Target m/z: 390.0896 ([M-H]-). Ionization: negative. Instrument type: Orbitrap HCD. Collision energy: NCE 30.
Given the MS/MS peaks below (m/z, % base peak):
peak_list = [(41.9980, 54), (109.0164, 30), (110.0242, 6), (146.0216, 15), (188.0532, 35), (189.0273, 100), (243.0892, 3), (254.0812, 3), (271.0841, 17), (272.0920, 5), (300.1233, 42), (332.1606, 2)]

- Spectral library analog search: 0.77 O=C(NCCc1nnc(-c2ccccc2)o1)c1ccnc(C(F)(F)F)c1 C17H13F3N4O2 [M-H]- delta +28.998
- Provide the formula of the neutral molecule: C19H16F3N3OS
- Structure, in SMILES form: Cc1sc(CCNC(=O)c2ccc(C(F)(F)F)nc2)nc1-c1ccccc1
